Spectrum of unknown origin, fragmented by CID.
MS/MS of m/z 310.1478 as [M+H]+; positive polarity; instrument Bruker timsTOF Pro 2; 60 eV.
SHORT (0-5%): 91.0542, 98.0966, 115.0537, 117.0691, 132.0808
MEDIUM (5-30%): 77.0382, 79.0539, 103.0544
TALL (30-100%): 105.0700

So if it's [M+H]+, the molecule itself is 310.1478 - 1.0073 = 309.1405 Da.
formula_candidates=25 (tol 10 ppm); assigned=C16H23NO3S; error=+2.1 ppm; rdbe=6
Product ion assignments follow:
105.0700 C8H9+, loss of C8H15NO3S
103.0544 C8H7+, loss of C8H17NO3S
98.0966 C6H12N+, loss of C10H12O3S
79.0539 C6H7+, loss of C10H17NO3S
77.0382 C6H5+, loss of C10H19NO3S; phenyl
Cleaved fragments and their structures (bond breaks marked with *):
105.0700 *Cc1ccccc1C
103.0544 *Cc1ccccc1C
79.0539 *c1ccccc1*
77.0382 *c1ccccc1*
The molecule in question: N-(1,1-dioxo-1lambda6-thiolan-3-yl)-2-(2-methylphenyl)-N-propylacetamide (C16H23NO3S), SMILES C(CC)N(C(=O)Cc1ccccc1C)C1CCS(=O)(=O)C1.
